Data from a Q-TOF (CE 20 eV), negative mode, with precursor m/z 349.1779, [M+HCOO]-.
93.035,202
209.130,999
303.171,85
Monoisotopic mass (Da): 304.1787
Candidate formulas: C17H24N2O3 (+3.3 ppm), C17H24F4 (-5.6 ppm), C10H21FN8O2 (+8.4 ppm); 17 CHNOPSFCl formulas within 10 ppm
Elemental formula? C17H24N2O3
Peak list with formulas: 303.171 C17H23N2O3-; 209.130 C11H17N2O2-; 93.035 C6H5O-
Assigned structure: CC(NC(=O)CCOc1ccccc1)C(=O)NC1CCCC1
